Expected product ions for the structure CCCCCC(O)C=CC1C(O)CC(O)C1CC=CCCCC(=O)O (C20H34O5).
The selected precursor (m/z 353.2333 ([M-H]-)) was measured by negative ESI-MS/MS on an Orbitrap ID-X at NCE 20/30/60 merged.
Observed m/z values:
data:
  171.1020: 4  # C9H15O3-
  193.1226: 7  # C12H17O2-
  209.1173: 5  # C12H17O3-
  247.2055: 7  # C17H27O-
  291.1952: 10  # C18H27O3-
  309.2056: 24  # C18H29O4-
  335.2213: 5  # C20H31O4-
  353.2315: 100  # C20H33O5-
